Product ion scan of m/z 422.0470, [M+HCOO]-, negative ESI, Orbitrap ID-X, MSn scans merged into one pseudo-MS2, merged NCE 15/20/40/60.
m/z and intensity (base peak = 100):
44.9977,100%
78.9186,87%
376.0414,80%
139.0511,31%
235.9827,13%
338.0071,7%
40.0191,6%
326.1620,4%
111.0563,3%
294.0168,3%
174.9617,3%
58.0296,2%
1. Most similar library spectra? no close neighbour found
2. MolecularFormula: C15H16BrN5O2
3. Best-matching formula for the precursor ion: C16H17BrN5O4-
4. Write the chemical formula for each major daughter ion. 376.0414 C15H15BrN5O2-, 139.0511 C6H7N2O2-, 78.9186 Br-
5. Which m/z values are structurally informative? 78.9186 = bromide
6. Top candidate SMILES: CN1CCC(NC(=O)Nc2cnn(-c3ccccc3Br)c2)C1=O
